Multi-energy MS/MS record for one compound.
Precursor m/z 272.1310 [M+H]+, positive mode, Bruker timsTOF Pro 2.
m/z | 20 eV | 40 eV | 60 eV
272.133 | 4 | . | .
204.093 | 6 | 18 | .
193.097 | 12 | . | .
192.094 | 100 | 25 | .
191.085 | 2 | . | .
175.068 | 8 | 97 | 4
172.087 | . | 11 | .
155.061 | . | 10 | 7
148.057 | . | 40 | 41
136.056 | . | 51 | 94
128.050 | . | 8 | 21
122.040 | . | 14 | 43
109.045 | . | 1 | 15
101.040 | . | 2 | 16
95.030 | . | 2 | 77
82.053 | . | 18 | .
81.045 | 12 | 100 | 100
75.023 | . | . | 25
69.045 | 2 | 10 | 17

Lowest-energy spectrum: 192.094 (C10H11FN3+) on top. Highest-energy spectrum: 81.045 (C4H5N2+) on top.
Question: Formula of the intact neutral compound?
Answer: C14H14FN5
Question: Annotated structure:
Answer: Cc1c(NCc2ncc[nH]2)cnn1-c1ccccc1F
